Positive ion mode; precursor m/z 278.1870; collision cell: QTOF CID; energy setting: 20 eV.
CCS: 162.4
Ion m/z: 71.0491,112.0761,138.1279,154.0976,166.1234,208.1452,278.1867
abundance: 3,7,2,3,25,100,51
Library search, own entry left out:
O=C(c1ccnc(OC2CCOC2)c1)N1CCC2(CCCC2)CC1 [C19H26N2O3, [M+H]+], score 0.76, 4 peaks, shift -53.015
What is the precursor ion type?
[M+H]+
Based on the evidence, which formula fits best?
C15H23N3O2
What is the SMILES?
C1COC(c2noc(C3CCN(CC4CC4)CC3)n2)C1
